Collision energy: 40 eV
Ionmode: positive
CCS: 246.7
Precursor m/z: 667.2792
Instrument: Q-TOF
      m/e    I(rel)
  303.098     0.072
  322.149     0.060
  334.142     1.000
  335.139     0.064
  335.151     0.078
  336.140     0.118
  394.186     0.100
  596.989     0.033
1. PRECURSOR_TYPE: [2M+H]+
2. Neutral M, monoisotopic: 333.1356
3. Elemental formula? C16H20ClN5O
4. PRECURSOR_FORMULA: C32H41Cl2N10O2+
5. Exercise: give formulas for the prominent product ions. 334.142 C16H21ClN5O+
